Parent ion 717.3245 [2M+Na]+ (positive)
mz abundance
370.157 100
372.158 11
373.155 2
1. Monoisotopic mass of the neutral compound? 347.1667
2. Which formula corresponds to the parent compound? C18H25N3O2S
3. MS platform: Bruker timsTOF Pro 2
4. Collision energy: 40 eV
5. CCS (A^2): 266.1
